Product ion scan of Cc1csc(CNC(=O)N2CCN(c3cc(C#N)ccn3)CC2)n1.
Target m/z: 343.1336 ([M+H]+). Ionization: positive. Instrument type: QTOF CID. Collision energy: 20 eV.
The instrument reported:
- Big peaks (> 30 %): 155.0280 [C6H7N2OS+] 189.1141 [C10H13N4+]
- Mid-size peaks (5–30 %): 112.0222 [C5H6NS+] 343.1337 [C16H19N6OS+]
- Small peaks (≤ 5 %): 146.0720 [C8H8N3+]
